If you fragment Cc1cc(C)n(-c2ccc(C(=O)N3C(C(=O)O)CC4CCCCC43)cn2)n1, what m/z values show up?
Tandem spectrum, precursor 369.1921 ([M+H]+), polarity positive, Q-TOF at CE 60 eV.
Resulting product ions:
LARGE, above 30% of base peak: 95.061 / 200.082 | MEDIUM, 5-30%: 78.034 / 97.076 / 119.060 / 131.061 / 145.076 / 149.071 / 172.087 / 173.095 / 202.097 / 217.109
